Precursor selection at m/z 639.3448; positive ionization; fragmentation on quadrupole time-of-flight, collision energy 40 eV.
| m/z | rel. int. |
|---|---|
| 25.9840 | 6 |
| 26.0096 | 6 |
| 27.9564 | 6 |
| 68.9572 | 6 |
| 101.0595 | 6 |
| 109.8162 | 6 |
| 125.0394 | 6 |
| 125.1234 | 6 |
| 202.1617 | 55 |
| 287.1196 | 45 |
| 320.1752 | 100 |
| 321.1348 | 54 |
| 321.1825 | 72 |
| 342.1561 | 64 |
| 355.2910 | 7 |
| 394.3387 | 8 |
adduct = [2M+H]+
formula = C20H21N3O
groups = amide; nitrile; benzene ring
smiles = N#Cc1cc(C(=O)N2CC3(CCCCC3)C2c2ccccc2)c[nH]1
